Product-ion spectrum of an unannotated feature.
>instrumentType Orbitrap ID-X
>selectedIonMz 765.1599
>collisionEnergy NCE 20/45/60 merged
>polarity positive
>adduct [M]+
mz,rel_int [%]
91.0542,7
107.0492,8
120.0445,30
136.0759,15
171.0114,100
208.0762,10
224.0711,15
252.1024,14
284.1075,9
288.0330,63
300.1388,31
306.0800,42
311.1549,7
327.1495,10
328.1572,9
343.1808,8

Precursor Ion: C37H37N2O10S3+
Fragments: 306.0800 C15H16NO4S+; 171.0114 C7H7O3S+; 91.0542 C7H7+
Diagnostic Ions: 91.0542 = benzyl/tropylium
Formula: C37H37N2O10S3+
Class: Phenylmethylamines
Groups: phenol, aniline nitrogen, sulfonic acid, benzene ring
Smiles: CCN(Cc1cccc(S(=O)(=O)O)c1)c1ccc(C(=C2C=CC(=[N+](CC)Cc3cccc(S(=O)(=O)O)c3)C=C2)c2ccc(O)cc2S(=O)(=O)O)cc1
